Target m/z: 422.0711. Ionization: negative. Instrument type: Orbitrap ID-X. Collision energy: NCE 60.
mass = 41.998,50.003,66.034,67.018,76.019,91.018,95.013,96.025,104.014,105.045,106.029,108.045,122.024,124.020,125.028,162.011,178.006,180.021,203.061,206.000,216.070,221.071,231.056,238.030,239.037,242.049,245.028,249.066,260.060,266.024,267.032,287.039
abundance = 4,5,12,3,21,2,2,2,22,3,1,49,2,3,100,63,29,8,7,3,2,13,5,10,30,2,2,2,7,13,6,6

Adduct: [M-H]-
Formula: C22H15ClFN3O3
Smiles: Cc1ccc(C(=O)Nc2ccc(Oc3ccnc4cc(Cl)ccc34)c(F)c2)c(=O)[nH]1
Name: N-{4-[(7-chloroquinolin-4-yl)oxy]-3-fluorophenyl}-6-methyl-2-oxo-1,2-dihydropyridine-3-carboxamide
